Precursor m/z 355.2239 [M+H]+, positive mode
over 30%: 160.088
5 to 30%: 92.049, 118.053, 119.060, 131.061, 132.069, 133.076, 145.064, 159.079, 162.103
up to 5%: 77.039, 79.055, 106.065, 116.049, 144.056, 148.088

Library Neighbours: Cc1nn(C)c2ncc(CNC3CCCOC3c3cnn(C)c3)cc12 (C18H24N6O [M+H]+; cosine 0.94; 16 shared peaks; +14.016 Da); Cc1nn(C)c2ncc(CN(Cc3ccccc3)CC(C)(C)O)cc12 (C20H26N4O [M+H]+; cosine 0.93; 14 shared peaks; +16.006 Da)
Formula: C19H26N6O
Smiles: CCn1cc(C2OCCCC2NCc2cnc3c(c2)c(C)nn3C)cn1
Instrument: Bruker timsTOF Pro 2
Collision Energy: 60 eV
Ccs: 192.4
